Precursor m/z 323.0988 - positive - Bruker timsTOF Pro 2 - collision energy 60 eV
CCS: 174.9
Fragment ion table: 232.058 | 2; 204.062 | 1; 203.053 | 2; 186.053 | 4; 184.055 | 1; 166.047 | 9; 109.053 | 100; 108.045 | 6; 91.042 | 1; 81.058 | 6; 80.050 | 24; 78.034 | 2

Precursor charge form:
[M+H]+
What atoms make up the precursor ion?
C16H14F3N2O2+
Fragment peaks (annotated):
186.053 C9H7F3N+; 108.045 C6H6NO+; 81.058 C5H7N+; 80.050 C5H6N+
Fragment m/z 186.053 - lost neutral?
C7H7NO2
Formula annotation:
C16H13F3N2O2
What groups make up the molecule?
amide, benzene ring, pyridine, trifluoromethyl
Proposed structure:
c1ccc(C(F)(F)F)c2c1N(C(=O)c1ccn(C)c(=O)c1)CC2
